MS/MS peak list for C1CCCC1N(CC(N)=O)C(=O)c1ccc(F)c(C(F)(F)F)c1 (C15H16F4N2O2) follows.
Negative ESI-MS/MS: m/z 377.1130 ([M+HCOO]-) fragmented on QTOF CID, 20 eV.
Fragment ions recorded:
331.108: 100% [C15H15F4N2O2-]
268.096: 97%
291.096: 93% [C15H13F2N2O2-]
288.102: 48% [C14H14F4NO-]
167.082: 19% [C8H11N2O2-]
311.102: 11%
248.090: 4%
271.089: 3%
CCS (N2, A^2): 182.1
